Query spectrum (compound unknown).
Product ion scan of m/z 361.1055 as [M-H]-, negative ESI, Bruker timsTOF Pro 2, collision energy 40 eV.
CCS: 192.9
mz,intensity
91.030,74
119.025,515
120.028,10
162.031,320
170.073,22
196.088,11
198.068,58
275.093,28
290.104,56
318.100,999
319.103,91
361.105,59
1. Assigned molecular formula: C18H14N6O3
2. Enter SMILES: Cn1ccnc1-c1cccc(NC(=O)c2cnc3[nH]c(=O)[nH]c(=O)c3c2)c1
